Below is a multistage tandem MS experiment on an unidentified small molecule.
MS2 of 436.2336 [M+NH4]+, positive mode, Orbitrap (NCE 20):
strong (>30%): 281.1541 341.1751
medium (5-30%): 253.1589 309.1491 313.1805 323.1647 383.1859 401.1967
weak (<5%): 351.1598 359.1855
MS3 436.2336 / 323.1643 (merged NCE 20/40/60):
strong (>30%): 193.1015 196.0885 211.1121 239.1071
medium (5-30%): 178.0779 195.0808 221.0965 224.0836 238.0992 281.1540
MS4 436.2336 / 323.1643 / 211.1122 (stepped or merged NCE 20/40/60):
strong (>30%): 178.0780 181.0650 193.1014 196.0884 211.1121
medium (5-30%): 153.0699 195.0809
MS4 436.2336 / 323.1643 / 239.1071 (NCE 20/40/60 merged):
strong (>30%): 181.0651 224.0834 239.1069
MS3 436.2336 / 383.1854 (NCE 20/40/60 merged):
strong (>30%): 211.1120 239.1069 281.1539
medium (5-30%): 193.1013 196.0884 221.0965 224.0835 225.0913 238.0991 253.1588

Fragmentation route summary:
C23H34NO7+, minus C2H11NO4 gives C21H23O3+, minus C6H8O2 gives C15H15O+
C23H34NO7+, minus C2H11NO4 gives C21H23O3+, minus C5H8O gives C16H15O2+
C23H34NO7+, minus H7NO2 gives C23H27O5+
{"formula": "C23H30O7", "class": "Prenol lipids / Diterpenoids", "smiles": "COC(=O)C1(C)CCC(=O)C2(C)c3c(O)cc(C(C)C)cc3C(O)C(OC(C)=O)C12"}
